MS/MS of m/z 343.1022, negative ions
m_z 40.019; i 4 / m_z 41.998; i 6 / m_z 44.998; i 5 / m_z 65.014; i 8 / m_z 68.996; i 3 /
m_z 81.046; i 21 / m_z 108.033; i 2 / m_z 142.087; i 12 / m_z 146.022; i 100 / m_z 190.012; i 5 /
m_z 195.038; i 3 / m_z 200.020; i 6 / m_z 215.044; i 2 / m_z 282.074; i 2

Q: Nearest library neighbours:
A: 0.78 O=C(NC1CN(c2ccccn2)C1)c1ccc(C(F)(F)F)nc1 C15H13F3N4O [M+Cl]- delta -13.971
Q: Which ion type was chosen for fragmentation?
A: [M+HCOO]-
Q: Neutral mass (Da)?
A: 298.1041
Q: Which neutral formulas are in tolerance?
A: C13H13F3N4O (-0.5 ppm), C9H19ClN4O5 (-1.3 ppm), C12H20F2O4S (-3.5 ppm), C9H20FN4O2PS (+3.8 ppm), C10H14F4N4O2 (-4.3 ppm); 20 CHNOPSFCl formulas within 5 ppm
Q: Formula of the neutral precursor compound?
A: C13H13F3N4O
Q: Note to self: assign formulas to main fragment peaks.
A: 146.022 C6H3F3N-; 81.046 C4H5N2-; 65.014 C3HN2-
Q: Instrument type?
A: Orbitrap ID-X
Q: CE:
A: NCE 60
